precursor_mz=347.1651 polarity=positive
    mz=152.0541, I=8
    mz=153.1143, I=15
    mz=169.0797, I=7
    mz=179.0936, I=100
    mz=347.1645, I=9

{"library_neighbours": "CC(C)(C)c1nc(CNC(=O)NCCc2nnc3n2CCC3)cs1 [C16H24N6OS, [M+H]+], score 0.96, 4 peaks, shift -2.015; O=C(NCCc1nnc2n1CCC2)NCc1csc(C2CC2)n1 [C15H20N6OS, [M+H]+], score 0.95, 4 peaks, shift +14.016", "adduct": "[M+H]+", "neutral_mass": "346.1576", "formula": "C16H22N6OS", "fragments": "179.0936 C8H11N4O+, 169.0797 C8H13N2S+, 153.1143 C7H13N4+, 152.0541 C8H10NS+", "smiles": "CC(NC(=O)NCCc1nnc2n1CCC2)c1csc(C2CC2)n1", "instrument": "Bruker timsTOF Pro 2", "collision_energy": "20 eV", "ccs": "184.2"}
